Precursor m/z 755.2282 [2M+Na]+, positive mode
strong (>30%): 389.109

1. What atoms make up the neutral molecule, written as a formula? C18H17F3N2O3
2. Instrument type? Bruker timsTOF Pro 2
3. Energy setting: 60 eV
4. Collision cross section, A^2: 264.7
